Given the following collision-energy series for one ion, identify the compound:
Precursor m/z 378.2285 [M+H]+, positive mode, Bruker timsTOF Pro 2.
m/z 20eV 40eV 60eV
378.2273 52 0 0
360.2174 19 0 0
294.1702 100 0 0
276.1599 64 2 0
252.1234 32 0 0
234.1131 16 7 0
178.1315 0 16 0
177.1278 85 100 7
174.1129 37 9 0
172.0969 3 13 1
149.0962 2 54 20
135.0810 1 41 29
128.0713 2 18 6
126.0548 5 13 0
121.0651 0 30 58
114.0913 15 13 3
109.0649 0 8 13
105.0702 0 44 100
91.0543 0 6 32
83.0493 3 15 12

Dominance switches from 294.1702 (C16H24NO4+) to 105.0702 (C8H9+) across the collision energy range.
Question: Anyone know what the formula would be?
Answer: C21H31NO5
Question: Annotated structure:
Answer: Cc1ccc(C(C)C)c(OC(C)C(=O)N(CCC(=O)O)C2CCOCC2)c1
